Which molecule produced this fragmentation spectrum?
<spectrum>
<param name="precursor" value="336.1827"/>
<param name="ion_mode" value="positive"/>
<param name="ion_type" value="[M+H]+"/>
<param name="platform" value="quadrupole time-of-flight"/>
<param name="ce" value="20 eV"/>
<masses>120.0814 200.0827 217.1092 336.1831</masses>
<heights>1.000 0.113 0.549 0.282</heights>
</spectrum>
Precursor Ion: C19H22N5O+
Formula: C19H21N5O
Groups: urea; benzene ring; pyridine; pyrazole
Smiles: Cc1cnccc1CCNC(=O)Nc1nn(C)cc1-c1ccccc1
